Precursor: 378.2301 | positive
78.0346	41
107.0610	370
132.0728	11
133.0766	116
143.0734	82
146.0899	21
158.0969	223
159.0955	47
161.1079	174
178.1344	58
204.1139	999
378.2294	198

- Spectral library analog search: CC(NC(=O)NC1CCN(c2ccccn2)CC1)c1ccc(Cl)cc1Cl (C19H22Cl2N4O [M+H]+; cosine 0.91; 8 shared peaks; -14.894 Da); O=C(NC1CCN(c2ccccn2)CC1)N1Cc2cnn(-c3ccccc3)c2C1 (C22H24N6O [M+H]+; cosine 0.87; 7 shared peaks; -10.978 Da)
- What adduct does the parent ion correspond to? [M+H]+
- Formulas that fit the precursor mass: C16H32ClF4N3 (+1.9 ppm), C22H27N5O (+3.3 ppm), C14H26F3N9 (-9.3 ppm), C16H29F6N3 (-9.9 ppm); 32 CHNOPSFCl formulas within 10 ppm
- Write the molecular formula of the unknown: C22H27N5O
- Fragment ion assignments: 204.1139 C11H14N3O+; 178.1344 C10H16N3+; 161.1079 C10H13N2+; 158.0969 C11H12N+; 143.0734 C10H9N+; 133.0766 C8H9N2+; 107.0610 C6H7N2+; 78.0346 C5H4N+
- Total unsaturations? 12
- Enter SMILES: Cc1cccc2[nH]cc(CCNC(=O)NC3CCN(c4ccccn4)CC3)c12
- MS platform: Bruker timsTOF Pro 2
- Which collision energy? 20/40/60 eV combined
